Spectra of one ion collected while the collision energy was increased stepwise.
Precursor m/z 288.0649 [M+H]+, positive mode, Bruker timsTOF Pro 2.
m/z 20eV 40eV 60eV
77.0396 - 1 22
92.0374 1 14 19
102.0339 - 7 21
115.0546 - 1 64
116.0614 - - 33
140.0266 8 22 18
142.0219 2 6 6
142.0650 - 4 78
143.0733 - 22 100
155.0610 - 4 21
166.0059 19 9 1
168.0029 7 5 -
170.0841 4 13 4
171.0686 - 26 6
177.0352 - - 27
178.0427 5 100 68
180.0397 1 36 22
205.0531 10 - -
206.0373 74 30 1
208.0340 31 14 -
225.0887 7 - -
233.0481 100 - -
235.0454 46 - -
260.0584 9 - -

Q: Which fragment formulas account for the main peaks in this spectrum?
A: 166.0059 C8H5ClNO+, 140.0266 C7H7ClN+, 102.0339 C7H4N+, 77.0396 C6H5+
Q: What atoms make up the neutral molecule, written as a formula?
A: C13H10ClN5O
Q: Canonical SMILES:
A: n1nnn2cc(C(=O)Nc3ccc(Cl)cc3C)ccc12
